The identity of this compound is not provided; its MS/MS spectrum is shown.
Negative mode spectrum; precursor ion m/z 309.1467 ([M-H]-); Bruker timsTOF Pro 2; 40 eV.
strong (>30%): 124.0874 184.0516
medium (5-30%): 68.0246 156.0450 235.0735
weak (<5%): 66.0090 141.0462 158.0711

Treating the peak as [M-H]- leaves a neutral of 309.1467 + 1.0073 = 310.1540 Da.
Formula: C16H18N6O, -0.8 ppm, RDBE 11 (one of 31 candidates at 10 ppm).
Reading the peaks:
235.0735 C12H7N6-, loss of C4H10O
184.0516 C10H6N3O-, loss of C6H11N3
124.0874 C6H10N3-, loss of C10H7N3O
68.0246 C2H2N3-, loss of C14H15N3O
These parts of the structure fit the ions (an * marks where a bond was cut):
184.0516 *C(=O)Nc1ccccc1-c1cc[nH]n1
124.0874 *c1ncn(C(C)(C)C)n1
68.0246 *c1ncn(*)n1
Taken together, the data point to CC(C)(C)n1cnc(C(=O)Nc2ccccc2-c2cc[nH]n2)n1 (C16H18N6O).
